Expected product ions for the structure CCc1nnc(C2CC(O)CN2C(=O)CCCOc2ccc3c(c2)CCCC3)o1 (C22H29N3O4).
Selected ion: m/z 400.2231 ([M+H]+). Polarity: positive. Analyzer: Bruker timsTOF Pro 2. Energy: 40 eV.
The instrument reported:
Intense (30-100%): [252.1303, 217.1230 [C14H17O2+], 173.0983 [C12H13O+], 154.0858 [C8H12NO2+], 154.0804, 86.0609 [C4H8NO+], 68.0509 [C4H6N+]]
Moderate (5-30%): [199.1141 [C14H15O+], 175.1111 [C12H15O+], 171.0809 [C12H11O+], 167.0794, 161.0974 [C11H13O+], 147.0812 [C10H11O+], 134.0847 [C8H10N2+], 128.0720 [C6H10NO2+]]
CCS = 282.1
